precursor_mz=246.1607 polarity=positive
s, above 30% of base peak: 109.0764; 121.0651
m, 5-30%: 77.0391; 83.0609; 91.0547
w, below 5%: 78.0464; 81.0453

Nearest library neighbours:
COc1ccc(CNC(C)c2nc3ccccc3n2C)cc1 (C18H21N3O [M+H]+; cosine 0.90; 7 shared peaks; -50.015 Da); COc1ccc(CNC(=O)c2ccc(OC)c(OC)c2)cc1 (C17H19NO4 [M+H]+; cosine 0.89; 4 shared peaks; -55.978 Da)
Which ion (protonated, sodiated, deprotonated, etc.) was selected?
[M+H]+
Candidate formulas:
C11H20FN3O2 (-2.2 ppm), C14H19N3O (+2.5 ppm), C13H24ClNO (-5.0 ppm), C7H16FN9 (+8.8 ppm); 6 CHNOPSFCl formulas within 10 ppm
What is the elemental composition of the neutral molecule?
C14H19N3O
Characteristic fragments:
121.0651 = methoxybenzyl; 91.0547 = benzyl/tropylium; 77.0391 = phenyl
Notes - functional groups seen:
methoxy, secondary amine, benzene ring, imidazole
Report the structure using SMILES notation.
COc1ccc(CNC(C)c2nccn2C)cc1
Instrument:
Bruker timsTOF Pro 2
Which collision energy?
40 eV
CCS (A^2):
153.4
